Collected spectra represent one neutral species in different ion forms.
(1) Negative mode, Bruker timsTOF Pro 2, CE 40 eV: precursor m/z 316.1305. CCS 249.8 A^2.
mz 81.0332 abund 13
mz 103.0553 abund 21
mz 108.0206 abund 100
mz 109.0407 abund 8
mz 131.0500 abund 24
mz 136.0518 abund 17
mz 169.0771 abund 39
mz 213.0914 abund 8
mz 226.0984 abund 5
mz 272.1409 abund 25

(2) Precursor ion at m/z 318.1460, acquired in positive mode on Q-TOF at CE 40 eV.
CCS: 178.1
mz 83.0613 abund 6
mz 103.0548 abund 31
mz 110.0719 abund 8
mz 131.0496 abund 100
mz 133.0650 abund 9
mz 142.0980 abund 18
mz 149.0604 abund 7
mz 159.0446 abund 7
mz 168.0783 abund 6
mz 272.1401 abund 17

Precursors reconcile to 317.1378 from 316.1305 as [M-H]-, 317.1387 from 318.1460 as [M+H]+.
Molecular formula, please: C16H19N3O4. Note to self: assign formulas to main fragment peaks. from the [M+H]+ precursor, 272.1401 C15H18N3O2+, 142.0980 C6H12N3O+, 133.0650 C9H9O+, 131.0496 C9H7O+, 103.0548 C8H7+. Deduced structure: COCCn1cc(NC(=O)CCc2ccccc2C(=O)O)cn1.
